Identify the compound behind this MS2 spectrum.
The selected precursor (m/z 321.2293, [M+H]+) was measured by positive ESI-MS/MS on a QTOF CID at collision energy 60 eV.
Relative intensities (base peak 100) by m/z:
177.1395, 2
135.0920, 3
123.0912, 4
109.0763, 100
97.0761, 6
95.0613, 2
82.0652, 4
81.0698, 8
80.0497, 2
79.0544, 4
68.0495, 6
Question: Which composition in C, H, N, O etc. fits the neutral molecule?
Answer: C17H28N4O2
Question: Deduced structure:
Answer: COC1CC(C(N)=O)N(Cc2cn(C)nc2C2CCCCC2)C1
Question: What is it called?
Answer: (2S,4S)-1-[(3-cyclohexyl-1-methyl-1H-pyrazol-4-yl)methyl]-4-methoxypyrrolidine-2-carboxamide
